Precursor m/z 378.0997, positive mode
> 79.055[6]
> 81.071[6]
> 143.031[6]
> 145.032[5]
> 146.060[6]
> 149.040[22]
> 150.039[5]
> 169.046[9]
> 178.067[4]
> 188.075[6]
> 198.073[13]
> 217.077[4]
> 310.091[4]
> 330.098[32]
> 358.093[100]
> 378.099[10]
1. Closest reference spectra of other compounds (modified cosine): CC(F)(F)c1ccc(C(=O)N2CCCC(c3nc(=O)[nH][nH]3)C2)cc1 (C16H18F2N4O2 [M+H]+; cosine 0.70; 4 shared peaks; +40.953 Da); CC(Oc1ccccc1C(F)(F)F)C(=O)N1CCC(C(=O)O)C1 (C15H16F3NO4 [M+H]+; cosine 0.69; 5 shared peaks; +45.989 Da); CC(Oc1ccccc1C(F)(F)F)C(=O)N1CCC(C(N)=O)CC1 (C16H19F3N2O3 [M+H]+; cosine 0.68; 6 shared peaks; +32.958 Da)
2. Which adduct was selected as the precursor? [M+H]+
3. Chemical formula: C16H18F3NO4S
4. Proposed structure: CC(Oc1ccccc1C(F)(F)F)C(=O)N1CC(C2CS(=O)(=O)C2)C1
5. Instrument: Bruker timsTOF Pro 2
6. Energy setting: stepped 20/40/60 eV
7. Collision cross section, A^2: 179.9
